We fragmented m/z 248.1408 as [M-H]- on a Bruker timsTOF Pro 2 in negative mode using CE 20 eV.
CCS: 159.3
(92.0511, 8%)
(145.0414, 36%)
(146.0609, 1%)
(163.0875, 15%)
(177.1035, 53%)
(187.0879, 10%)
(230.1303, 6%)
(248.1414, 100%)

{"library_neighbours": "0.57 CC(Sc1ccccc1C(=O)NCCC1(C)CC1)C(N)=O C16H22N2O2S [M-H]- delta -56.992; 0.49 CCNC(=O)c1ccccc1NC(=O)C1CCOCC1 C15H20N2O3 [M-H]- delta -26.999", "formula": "C13H19N3O2", "fragments": "177.1035 C10H13N2O-, 163.0875 C9H11N2O-, 145.0414 C8H5N2O-", "groups": "amide; primary amine; benzene ring", "smiles": "CCCNC(=O)c1ccccc1NC(=O)C(C)N"}
